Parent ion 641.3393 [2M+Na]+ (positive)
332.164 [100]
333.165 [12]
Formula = C17H24FNO3
Instrument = Bruker timsTOF Pro 2
Collision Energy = 60 eV
Ccs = 253.0
